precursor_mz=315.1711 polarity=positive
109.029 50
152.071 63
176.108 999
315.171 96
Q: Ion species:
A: [M+H]+
Q: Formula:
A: C18H22N2O3
Q: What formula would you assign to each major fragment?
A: 176.108 C11H14NO+; 152.071 C8H10NO2+; 109.029 C6H5O2+
Q: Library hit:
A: N,5-dimethyl-N-{[2-(morpholin-4-yl)phenyl]methyl}furan-2-carboxamide
Q: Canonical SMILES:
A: Cc1ccc(C(=O)N(C)Cc2ccccc2N2CCOCC2)o1
Q: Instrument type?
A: Bruker timsTOF Pro 2
Q: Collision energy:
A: 20 eV
Q: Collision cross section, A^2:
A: 171.3
